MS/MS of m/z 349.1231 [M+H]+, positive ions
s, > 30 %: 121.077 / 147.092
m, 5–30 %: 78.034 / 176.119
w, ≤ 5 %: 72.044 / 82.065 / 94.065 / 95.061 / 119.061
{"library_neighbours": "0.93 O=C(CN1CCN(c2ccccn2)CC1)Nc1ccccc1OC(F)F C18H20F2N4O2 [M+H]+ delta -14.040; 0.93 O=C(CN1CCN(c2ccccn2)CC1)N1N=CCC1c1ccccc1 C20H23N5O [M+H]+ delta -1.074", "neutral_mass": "348.1153", "candidate_formulas": "C10H17F5N6S (+0.8 ppm), C17H18ClFN4O (+1.5 ppm), C14H28Cl2FO2P (-8.6 ppm); 93 CHNOPSFCl formulas within 10 ppm", "formula": "C17H18ClFN4O", "fragments": "121.077 C7H9N2+; 119.061 C7H7N2+; 95.061 C5H7N2+; 82.065 C5H8N+; 78.034 C5H4N+", "rdbe": "10", "smiles": "O=C(CN1CCN(c2ccccn2)CC1)Nc1ccc(F)c(Cl)c1", "instrument": "Bruker timsTOF Pro 2", "collision_energy": "40 eV", "ccs": "182.4"}
